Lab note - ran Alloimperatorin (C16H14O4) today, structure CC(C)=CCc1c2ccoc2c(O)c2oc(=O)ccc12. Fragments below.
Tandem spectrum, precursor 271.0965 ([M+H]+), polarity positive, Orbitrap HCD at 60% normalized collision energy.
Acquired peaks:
69.0696 89 C5H9+
155.0486 100 C11H7O+
171.0437 73 C11H7O2+
187.0385 72 C11H7O3+
213.0551 68 C13H9O3+
227.0337 86
